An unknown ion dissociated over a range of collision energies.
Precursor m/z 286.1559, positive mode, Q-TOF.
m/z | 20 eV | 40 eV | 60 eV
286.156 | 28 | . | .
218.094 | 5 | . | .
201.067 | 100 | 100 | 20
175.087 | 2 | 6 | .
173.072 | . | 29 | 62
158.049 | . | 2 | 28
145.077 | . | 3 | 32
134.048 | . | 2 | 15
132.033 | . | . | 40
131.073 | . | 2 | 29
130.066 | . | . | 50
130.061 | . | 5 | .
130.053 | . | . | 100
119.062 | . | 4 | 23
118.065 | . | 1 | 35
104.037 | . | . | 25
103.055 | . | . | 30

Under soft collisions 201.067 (C11H9N2O2+) leads; under hard collisions 130.053 (C8H6N2+) leads.
Determine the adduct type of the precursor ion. [M+H]+. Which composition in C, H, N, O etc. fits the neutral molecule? C16H19N3O2. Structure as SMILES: C=C(C)CCNC(=O)c1ccc2[nH]c(=O)n(C3CC3)c2c1.
